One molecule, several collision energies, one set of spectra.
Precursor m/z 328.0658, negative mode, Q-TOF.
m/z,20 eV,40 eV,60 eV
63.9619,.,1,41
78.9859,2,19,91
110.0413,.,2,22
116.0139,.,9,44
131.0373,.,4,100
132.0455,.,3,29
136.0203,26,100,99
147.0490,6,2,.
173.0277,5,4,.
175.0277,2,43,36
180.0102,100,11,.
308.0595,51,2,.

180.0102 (C8H3FNO3-) is most intense at low collision energy but is overtaken by 131.0373 (C8H5NO-) at high collision energy.
Question: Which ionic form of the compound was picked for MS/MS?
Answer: [M-H]-
Question: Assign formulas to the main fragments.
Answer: 308.0595 C14H14NO5S-; 180.0102 C8H3FNO3-; 175.0277 C9H5NO3-; 136.0203 C7H3FNO-; 132.0455 C8H6NO-; 131.0373 C8H5NO-; 116.0139 C7H2NO-; 110.0413 C6H5FN-
Question: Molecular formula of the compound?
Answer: C14H16FNO5S
Question: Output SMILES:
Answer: O=C(CS(=O)(=O)C1CCCC1)Nc1cc(C(=O)O)ccc1F
